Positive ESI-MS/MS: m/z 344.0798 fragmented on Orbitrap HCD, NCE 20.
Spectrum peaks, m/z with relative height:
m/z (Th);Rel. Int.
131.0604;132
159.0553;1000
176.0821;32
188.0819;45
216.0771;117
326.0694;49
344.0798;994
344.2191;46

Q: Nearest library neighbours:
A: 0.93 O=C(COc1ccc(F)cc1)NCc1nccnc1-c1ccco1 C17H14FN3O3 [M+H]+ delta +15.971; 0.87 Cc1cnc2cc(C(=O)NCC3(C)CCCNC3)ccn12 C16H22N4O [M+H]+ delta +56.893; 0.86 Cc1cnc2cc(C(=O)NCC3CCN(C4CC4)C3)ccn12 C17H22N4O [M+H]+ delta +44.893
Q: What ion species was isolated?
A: [M+H]+
Q: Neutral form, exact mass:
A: 343.0724
Q: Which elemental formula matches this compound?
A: C17H14ClN3O3
Q: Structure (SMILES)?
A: O=C(COc1ccc(Cl)cc1)NCc1nccnc1-c1ccoc1
